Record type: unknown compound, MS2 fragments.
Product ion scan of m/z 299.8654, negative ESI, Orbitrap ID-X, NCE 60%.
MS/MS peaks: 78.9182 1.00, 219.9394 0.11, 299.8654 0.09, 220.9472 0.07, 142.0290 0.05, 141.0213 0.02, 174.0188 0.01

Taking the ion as [M-H]-, the neutral mass is 299.8654 + 1.0073 = 300.8727 Da.
Elemental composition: C9H5Br2NO, -3.7 ppm, RDBE 7.
Assign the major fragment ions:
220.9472 C9H4BrNO-, loss of a bromine radical (Br)
219.9394 C9H3BrNO-, loss of hydrogen bromide (BrH)
142.0290 C9H4NO-, loss of Br2
78.9182 Br-, loss of C9H4BrNO; bromide
The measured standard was 5,6-Dibromo-1H-indole-3-carbaldehyde (C9H5Br2NO), SMILES c12cc(Br)c(Br)cc1[nH]cc2C=O.
What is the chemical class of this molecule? Indoles and derivatives
